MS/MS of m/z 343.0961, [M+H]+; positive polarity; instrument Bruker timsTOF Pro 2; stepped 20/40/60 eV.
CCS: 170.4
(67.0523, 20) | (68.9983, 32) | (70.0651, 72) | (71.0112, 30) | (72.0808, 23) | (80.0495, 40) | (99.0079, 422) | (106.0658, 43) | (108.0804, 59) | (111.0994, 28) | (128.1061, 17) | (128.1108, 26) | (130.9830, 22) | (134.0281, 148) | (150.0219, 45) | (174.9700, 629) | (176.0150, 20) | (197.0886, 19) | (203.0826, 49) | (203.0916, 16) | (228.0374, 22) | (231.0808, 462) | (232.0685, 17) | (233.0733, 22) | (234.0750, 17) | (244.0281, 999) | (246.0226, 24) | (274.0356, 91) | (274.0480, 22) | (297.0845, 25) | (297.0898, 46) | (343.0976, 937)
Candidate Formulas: C14H24ClFO2S2 (-0.6 ppm), C14H18N2O6S (+0.8 ppm), C9H20Cl2N8S (-6.0 ppm), C20H13F3O2 (+6.0 ppm), C12H20F6S2 (-6.5 ppm); 104 CHNOPSFCl formulas within 10 ppm
Formula: C14H18N2O6S
Precursor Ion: C14H19N2O6S+
Rdbe: 7
Groups: carboxylic acid, amide, sulfonamide, pyrrolidine, furan
Name: 5-{[2-(pyrrolidine-1-carbonyl)pyrrolidin-1-yl]sulfonyl}furan-2-carboxylic acid
Smiles: O=C(O)c1ccc(S(=O)(=O)N2CCCC2C(=O)N2CCCC2)o1
